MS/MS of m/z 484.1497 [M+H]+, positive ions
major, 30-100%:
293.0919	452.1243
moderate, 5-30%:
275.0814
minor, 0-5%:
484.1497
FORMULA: C27H21N3O6
PRECURSOR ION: C27H22N3O6+
NEUTRAL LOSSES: CH4O (methanol) to 452.1243
SMILES: COC(=O)c1ccc(C(=O)OC)c(NC(=O)c2c(-c3ccccc3)c(-c3ccccc3)n[nH]c2=O)c1
INSTRUMENT: Orbitrap ID-X
COLLISION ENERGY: NCE 20
